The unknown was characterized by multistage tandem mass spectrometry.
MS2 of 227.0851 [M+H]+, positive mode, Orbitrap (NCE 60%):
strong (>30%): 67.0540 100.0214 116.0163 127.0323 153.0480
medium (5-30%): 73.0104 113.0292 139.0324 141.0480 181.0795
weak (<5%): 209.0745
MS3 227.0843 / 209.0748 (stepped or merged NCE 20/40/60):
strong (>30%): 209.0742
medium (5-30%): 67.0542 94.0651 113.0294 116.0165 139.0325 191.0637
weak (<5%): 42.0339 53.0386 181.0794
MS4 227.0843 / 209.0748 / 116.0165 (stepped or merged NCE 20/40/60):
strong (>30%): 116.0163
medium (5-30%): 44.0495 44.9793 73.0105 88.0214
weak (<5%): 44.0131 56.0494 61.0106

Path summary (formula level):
C10H15N2O2S+, minus H2O gives C10H13N2OS+
Formula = C10H14N2O2S
Smiles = Cc1csc(N2CCCC(C(=O)O)C2)n1
